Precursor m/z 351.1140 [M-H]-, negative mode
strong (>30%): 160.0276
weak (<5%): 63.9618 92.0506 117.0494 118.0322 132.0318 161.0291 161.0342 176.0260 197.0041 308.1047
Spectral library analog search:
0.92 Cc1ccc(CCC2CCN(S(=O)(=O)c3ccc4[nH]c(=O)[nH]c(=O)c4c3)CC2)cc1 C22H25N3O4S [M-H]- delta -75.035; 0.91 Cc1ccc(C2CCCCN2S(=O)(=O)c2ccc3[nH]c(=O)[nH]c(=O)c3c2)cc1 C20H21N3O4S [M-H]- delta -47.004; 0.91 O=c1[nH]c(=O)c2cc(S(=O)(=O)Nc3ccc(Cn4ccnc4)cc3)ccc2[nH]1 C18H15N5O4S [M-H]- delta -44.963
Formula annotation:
C15H20N4O4S
What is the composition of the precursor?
C15H19N4O4S-
Assign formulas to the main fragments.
160.0276 C8H4N2O2-, 63.9618 O2S-
Compound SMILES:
O=c1[nH]c(=O)c2cc(S(=O)(=O)NCCC3CCCNC3)ccc2[nH]1
MS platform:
Bruker timsTOF Pro 2
Which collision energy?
60 eV
CCS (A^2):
178.0
